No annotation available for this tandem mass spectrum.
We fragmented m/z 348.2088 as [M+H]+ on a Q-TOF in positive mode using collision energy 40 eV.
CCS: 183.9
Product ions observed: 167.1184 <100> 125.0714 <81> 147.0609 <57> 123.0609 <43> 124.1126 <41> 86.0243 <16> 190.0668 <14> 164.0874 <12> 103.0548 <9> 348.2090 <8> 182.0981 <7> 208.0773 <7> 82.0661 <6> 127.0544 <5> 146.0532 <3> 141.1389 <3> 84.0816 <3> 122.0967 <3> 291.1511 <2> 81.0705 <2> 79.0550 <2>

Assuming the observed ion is [M+H]+, M is 348.2088 - 1.0073 = 347.2015 Da.
Filtering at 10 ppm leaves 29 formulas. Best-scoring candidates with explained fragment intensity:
C16H27F2N3O3 -1.5 ppm, 72%
C19H26FN3O2 +1.8 ppm, 97%
C12H23F2N9O +6.2 ppm, 74%
Alternative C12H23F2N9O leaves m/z 86.0243 unexplained; C19H26FN3O2 annotates it as C3H4NO2+.
Of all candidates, C19H26FN3O2 explains the product ions best (+1.8 ppm, RDBE 8).
How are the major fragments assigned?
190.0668 C11H9FNO+, loss of C8H18N2O
167.1184 C9H15N2O+, loss of C10H12FNO
164.0874 C10H11FN+, loss of C9H16N2O2
147.0609 C10H8F+, loss of C9H19N3O2
125.0714 C6H9N2O+, loss of C13H18FNO
124.1126 C8H14N+, loss of C11H13FN2O2
123.0609 C8H8F+, loss of C11H19N3O2
103.0548 C8H7+, loss of C11H20FN3O2
86.0243 C3H4NO2+, loss of C16H23FN2
Spectrum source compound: CC1CC(NC(=O)N2CC(O)CC2c2cccc(F)c2)CN1C1CC1, C19H26FN3O2.
Isomers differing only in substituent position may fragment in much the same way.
